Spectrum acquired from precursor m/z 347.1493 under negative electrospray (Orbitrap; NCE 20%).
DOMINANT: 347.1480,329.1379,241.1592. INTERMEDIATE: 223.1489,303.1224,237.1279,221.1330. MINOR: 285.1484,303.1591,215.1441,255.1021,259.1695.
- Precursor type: [M-H]-
- Observed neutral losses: H2O (water) to 329.1379
- Molecular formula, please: C19H24O6
- Compound: Gibberellin A54
- Canonical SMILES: C=C1CC23CC1CCC2C12OC(=O)C(C)(C(O)CC1O)C2C3C(=O)O
- Source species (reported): Gibberella fujikuroi, Fusarium fujikuroi
